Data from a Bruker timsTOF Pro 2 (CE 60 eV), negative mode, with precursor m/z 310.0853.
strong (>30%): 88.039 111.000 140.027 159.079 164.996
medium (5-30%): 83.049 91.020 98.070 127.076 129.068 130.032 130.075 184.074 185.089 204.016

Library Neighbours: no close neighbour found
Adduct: [M-H]-
Neutral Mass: 311.0924
Candidate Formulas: C15H18ClNO4 (+0.5 ppm), C14H18NO5P (+1.0 ppm), C16H13F4NO (-2.4 ppm), C13H23ClFNS2 (-6.0 ppm), C8H14F5N3O4 (+6.8 ppm); 49 CHNOPSFCl formulas within 10 ppm
Formula: C15H18ClNO4
Groups: carboxylic acid; amide; benzene ring; aryl chloride
Smiles: CN(CC(=O)O)C(=O)C1(c2ccc(Cl)cc2)CCOCC1
